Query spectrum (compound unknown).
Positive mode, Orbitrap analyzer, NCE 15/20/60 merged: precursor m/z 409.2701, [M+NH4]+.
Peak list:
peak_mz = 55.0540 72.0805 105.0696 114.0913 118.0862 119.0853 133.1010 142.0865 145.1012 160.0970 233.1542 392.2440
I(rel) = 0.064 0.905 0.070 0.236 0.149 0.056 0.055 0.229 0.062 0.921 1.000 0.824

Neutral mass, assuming [M+NH4]+: 409.2701 - 18.0338 = 391.2363 Da.
17 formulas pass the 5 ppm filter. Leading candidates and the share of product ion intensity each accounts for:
C15H33N7O3S -0.7 ppm, 95%
C22H33NO5 +1.0 ppm, 100%
C19H34FNO6 -1.9 ppm, 95%
Looks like C22H33NO5 is the answer: fragments fit, +1.0 ppm, RDBE 7.
Identify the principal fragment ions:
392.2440 C22H34NO5+, loss of ammonia from the adduct (H3N)
233.1542 C15H21O2+, loss of C7H16N2O3
160.0970 C7H14NO3+, loss of C15H23NO2
114.0913 C6H12NO+, loss of C16H25NO4
72.0805 C4H10N+, loss of C18H27NO5; valine immonium
Which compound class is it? Organoheterocyclic compounds / Naphthofurans
Occurs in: Penicillium solitum
Our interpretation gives Berkedrimane A (C22H33NO5): CC(=O)NC(C(=O)OC1CCC(C)(C)C2CC=C3C(=O)OCC3C12C)C(C)C
